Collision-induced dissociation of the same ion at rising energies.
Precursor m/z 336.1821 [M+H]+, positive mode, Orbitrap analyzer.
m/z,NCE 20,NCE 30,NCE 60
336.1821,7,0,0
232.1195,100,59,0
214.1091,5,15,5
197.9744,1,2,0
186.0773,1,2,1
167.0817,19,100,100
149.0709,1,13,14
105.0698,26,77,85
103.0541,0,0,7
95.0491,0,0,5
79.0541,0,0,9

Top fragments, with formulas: 232.1195 C11H14N5O+; 214.1091 C11H12N5+; 149.0709 C8H9N2O+; 105.0698 C8H9+. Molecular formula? C19H21N5O. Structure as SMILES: CC(c1ccccc1)n1ccc(NC(=O)c2n[nH]c3c2CCCC3)n1.
